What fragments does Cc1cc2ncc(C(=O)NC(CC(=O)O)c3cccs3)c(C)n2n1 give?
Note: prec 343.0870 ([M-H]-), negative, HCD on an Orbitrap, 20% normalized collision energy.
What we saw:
strong (>30%): 189.078 343.087
medium (5-30%): 41.998 153.001 299.097
weak (<5%): 146.072
